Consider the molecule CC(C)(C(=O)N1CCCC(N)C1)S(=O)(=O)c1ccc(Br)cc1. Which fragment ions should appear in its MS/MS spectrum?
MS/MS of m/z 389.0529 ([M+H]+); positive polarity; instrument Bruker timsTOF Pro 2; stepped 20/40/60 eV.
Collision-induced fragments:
'82.0667' '4'; '84.0817' '17'; '100.1017' '3'; '152.1078' '16'; '169.1335' '5'; '170.1415' '21'; '174.9224' '10'; '196.9962' '3'; '202.9159' '61'; '372.0277' '8'; '389.0546' '100'
Ion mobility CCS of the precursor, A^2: 179.6
